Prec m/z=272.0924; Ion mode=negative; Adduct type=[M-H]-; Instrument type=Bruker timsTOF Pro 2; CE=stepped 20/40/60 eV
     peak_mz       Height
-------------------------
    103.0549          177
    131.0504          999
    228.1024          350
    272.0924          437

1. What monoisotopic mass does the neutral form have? 273.1001
2. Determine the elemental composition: C15H15NO4
3. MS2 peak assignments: 228.1024 C14H14NO2-; 131.0504 C9H7O-; 103.0549 C8H7-
4. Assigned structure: Cc1c(C(=O)N2CCC(C(=O)O)C2)oc2ccccc12
5. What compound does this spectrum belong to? 1-(3-methyl-1-benzofuran-2-carbonyl)pyrrolidine-3-carboxylic acid
